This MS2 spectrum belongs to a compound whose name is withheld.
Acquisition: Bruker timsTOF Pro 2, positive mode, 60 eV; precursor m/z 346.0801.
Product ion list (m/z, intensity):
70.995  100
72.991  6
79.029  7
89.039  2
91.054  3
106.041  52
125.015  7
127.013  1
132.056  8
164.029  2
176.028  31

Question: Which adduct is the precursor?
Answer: [M+H]+
Question: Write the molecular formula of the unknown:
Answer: C15H15N5OS2
Question: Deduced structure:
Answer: CCCc1cc(O)nc(SCc2csc(-c3ncccn3)n2)n1
